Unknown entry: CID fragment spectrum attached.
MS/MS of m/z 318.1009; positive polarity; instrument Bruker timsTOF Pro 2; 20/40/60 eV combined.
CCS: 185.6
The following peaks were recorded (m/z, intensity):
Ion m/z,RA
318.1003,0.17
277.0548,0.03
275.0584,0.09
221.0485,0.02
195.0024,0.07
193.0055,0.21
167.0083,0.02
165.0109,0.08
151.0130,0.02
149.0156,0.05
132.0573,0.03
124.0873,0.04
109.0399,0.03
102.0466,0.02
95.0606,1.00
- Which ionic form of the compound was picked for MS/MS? [M+H]+
- Top-ranked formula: C16H16ClN3O2
- Functional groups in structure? amide, benzene ring, pyrazole, aryl chloride
- Can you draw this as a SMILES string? CN(Cc1cnn(C)c1)C(=O)C1=Cc2cc(Cl)ccc2OC1
